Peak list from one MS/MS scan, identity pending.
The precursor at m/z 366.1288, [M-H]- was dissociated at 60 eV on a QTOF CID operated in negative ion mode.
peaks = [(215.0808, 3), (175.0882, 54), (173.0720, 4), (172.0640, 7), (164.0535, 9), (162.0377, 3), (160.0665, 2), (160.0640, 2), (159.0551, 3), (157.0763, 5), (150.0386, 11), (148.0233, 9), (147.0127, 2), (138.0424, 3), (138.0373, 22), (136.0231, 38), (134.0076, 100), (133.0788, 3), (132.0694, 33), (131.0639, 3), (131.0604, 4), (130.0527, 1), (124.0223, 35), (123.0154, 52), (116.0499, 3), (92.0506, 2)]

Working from [M-H]-: M = 366.1288 + 1.0073 = 367.1361 Da.
86 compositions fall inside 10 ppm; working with C20H21N3O2S (+1.7 ppm; RDBE 12).
Given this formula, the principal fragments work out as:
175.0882 C10H11N2O-, loss of C10H9NOS
138.0373 C7H8NS-, loss of C13H12N2O2
136.0231 C7H6NS-, loss of C13H14N2O2
134.0076 C7H4NS-, loss of C13H16N2O2
132.0694 C8H8N2-, loss of C12H12NO2S
124.0223 C6H6NS-, loss of C14H14N2O2
123.0154 C6H5NS-, loss of C14H15N2O2
Interpreted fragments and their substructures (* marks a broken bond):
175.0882 *Nc1ccc2c(c1)CCN2C(C)=O
132.0694 *Nc1ccc2c(c1)CCN2*
With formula C20H21N3O2S, the structure that explains the spectrum is CC(=O)N1CCc2cc(NC(=O)CN3CCSc4ccccc43)ccc21.
